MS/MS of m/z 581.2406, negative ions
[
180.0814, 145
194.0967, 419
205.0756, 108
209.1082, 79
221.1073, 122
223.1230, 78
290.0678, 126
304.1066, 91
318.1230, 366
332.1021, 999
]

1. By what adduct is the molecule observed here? [M-H]-
2. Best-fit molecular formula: C33H34N4O6
3. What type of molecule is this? Organoheterocyclic compounds > Indoles and derivatives > Pyrroloindoles
4. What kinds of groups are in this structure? lactam, alcohol, methoxy, aniline nitrogen, benzene ring, indole, piperazine
5. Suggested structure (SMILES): COC1C2(O)C(=O)N3C=CC(C)(C)c4[nH]c5ccccc5c4C=C3C(=O)N2C23C(CO)C(C)(C)N2c2ccccc2C13O
6. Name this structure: Okaramine D
7. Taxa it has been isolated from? Penicillium simplicissimum
8. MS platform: Orbitrap ID-X
9. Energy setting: 60% (normalized)
